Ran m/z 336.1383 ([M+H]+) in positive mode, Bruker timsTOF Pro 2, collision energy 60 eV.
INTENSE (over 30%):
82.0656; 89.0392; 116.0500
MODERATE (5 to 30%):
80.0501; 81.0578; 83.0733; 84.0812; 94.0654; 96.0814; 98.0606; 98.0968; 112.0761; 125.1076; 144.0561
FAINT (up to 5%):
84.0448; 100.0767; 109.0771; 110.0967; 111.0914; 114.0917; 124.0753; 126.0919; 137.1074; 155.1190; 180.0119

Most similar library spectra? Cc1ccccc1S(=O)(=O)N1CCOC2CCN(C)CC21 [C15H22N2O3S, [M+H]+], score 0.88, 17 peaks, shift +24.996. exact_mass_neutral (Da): 335.1304. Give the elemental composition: C16H21N3O3S. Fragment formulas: 116.0500 C8H6N+; 96.0814 C6H10N+; 89.0392 C7H5+; 83.0733 C5H9N+; 82.0656 C5H8N+. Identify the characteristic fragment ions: 84.0812 = tetrahydropyridinium (piperidine type). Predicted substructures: tertiary amine, nitrile, sulfonamide, benzene ring, piperidine, morpholine. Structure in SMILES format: Cc1cc(S(=O)(=O)N2CCOC3CCN(C)CC32)ccc1C#N. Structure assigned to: 2-methyl-4-({6-methyl-octahydro-2H-pyrido[4,3-b][1,4]oxazin-4-yl}sulfonyl)benzonitrile.
